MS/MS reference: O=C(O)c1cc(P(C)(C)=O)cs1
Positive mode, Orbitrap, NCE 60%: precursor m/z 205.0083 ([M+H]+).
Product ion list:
abundant [>30%]: 95.0255. less abundant [5-30%]: 47.0044	48.9837	110.9898. low abundance [<5%]: 46.9681	82.9948.
